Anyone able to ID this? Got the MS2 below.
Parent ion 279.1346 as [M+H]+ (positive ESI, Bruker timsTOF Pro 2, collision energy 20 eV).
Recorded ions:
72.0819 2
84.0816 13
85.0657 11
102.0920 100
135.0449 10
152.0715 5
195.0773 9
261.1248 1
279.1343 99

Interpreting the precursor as [M+H]+ gives M = 279.1346 - 1.0073, i.e. 278.1273 Da.
We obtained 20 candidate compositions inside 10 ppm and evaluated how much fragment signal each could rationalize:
C11H19FN2O5 -1.7 ppm, 82%
C14H18N2O4 +2.4 ppm, 99%
C12H20F2N2OS +3.2 ppm, 89%
C9H19ClN6O2 +5.5 ppm, 89%
C8H19N6O3P +6.1 ppm, 85%
Fragment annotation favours C14H18N2O4, with a +2.4 ppm error and RDBE of 7.
Interpretation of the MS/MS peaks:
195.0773 C9H11N2O3+, loss of C5H8O
135.0449 C8H7O2+, loss of C6H12N2O2
102.0920 C5H12NO+, loss of C9H7NO3
85.0657 C5H9O+, loss of C9H10N2O3
84.0816 C5H10N+, loss of C9H9NO4
Everything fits CC1OCCC1NC(=O)NCc1ccc(C(=O)O)cc1, a C14H18N2O4 molecule.
